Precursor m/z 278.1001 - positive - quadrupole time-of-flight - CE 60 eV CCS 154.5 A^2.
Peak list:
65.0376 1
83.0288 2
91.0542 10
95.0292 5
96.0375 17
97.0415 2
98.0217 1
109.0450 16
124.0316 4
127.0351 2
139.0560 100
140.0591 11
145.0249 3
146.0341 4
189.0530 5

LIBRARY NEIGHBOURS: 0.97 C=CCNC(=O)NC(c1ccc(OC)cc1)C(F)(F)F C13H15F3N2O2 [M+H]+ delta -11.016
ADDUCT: [M+H]+
FORMULA: C12H14F3NO3
DIAGNOSTIC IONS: 91.0542 = benzyl/tropylium
SMILES: COc1ccc(C(NC(=O)C(C)O)C(F)(F)F)cc1
